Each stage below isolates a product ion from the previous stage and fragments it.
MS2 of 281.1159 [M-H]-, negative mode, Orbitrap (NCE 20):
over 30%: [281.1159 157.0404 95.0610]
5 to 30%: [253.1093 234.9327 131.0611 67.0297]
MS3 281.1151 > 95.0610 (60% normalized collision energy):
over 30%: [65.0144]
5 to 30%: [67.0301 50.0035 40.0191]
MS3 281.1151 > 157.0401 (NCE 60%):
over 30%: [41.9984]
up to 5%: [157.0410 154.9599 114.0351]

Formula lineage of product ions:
C14H13N6O- -(C9H6N4O)-> C5H7N2-
Chemical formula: C14H14N6O
2D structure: CCn1cc(C(=O)Nc2ccc(-n3ccnn3)cc2)cn1
